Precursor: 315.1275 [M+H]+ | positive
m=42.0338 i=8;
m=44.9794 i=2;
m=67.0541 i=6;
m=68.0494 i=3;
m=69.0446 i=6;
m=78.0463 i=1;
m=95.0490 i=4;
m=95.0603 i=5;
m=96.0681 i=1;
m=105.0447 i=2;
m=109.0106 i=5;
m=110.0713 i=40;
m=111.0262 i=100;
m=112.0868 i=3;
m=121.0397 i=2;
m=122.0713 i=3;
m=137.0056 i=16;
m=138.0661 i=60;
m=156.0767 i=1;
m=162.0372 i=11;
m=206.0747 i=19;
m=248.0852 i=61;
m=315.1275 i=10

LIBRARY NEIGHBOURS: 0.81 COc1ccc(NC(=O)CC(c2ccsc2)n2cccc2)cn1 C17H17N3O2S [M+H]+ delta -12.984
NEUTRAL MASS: 314.1201
FORMULA: C16H18N4OS
FRAGMENTS: 248.0852 C12H14N3OS+, 138.0661 C6H8N3O+, 111.0262 C6H7S+
SMILES: Cc1n[nH]c(C)c1NC(=O)CC(c1ccsc1)n1cccc1
NAME: EiM08-39301
INSTRUMENT: Orbitrap ID-X
COLLISION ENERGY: stepped or merged NCE 15/20/60
